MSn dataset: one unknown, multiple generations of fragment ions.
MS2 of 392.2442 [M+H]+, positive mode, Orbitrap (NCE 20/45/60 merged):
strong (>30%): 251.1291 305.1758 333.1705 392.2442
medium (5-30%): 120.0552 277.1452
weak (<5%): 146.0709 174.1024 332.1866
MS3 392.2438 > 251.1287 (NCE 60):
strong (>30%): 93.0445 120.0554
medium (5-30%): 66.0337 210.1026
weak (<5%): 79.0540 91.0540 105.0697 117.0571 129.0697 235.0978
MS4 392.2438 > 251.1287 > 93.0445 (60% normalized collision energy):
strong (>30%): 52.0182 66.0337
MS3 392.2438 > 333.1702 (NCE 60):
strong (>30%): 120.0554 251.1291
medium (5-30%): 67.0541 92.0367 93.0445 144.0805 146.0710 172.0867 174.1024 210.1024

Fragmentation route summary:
C23H30N5O+ -(C8H15NO)-> C15H15N4+
C23H30N5O+ -(C3H9N)-> C20H21N4O+
Question: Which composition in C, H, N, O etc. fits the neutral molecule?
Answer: C23H29N5O
Question: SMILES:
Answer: Cc1ccc(-c2cc3c(N4CCC(C(=O)NC(C)C)CC4)nccn3n2)c(C)c1
Question: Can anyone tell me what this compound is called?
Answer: 1-[2-(2,4-DIMETHYLPHENYL)PYRAZOLO[1,5-A]PYRAZIN-4-YL]-N-(PROPAN-2-YL)PIPERIDINE-4-CARBOXAMIDE
